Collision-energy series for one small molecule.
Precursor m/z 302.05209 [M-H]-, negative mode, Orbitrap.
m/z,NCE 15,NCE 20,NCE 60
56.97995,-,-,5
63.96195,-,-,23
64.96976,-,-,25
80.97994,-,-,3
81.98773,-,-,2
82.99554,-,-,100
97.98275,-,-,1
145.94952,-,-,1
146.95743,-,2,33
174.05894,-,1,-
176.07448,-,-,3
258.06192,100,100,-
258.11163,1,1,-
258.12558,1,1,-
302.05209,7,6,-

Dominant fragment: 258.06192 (C11H16NO2S2-) at low energy, 82.99554 (C4H3S-) at high energy.
Question: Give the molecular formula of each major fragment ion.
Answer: 258.06192 C11H16NO2S2-; 146.95743 C4H3O2S2-; 82.99554 C4H3S-; 64.96976 HO2S-; 63.96195 O2S-
Question: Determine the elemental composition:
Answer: C12H17NO4S2
Question: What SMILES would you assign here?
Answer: CC1CCCN(S(=O)(=O)c2csc(C(=O)O)c2)CC1
